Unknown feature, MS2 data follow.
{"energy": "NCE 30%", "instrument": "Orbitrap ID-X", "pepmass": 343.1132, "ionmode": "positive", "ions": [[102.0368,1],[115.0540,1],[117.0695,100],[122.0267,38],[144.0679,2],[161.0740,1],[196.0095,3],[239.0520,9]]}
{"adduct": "[M+H]+", "fragments": "239.0520 C7H15N2O3S2+, 122.0267 C3H8NO2S+, 117.0695 C9H9+", "formula": "C15H22N2O3S2", "rdbe": "6", "groups": "amide; sulfonamide; thioether; benzene ring", "smiles": "CN(CC(=O)N1CCSC(c2ccccc2)CC1)S(C)(=O)=O"}
